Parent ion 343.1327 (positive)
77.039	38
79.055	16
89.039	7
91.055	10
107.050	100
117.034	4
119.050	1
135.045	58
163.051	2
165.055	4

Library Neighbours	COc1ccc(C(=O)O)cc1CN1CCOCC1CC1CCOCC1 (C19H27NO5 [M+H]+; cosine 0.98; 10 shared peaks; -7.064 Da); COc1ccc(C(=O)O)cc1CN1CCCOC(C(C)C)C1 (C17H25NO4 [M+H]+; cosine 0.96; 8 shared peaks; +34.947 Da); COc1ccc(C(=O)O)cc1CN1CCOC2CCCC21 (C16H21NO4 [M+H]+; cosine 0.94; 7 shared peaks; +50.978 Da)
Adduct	[M+H]+
Neutral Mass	342.1249
Formula	C15H22N2O5S
Fragments	165.055 C9H9O3+, 135.045 C8H7O2+, 117.034 C8H5O+, 107.050 C7H7O+, 91.055 C7H7+, 89.039 C7H5+, 79.055 C6H7+, 77.039 C6H5+
Smiles	CCNS(=O)(=O)C1CCN(Cc2cc(C(=O)O)ccc2OC)C1
Instrument	Bruker timsTOF Pro 2
Collision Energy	60 eV
Ccs	179.6
